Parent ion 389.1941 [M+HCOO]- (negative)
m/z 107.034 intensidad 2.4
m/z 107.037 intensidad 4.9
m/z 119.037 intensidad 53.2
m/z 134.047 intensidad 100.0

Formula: C17H24N6O2
What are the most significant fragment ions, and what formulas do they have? 134.047 C5H4N5-; 119.037 C5H3N4-
What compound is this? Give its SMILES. CC(NC(=O)C1CCN(c2ccc3nncn3n2)CC1)C1CCCO1
Instrument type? Bruker timsTOF Pro 2
Collision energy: 60 eV
Collision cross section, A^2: 201.0
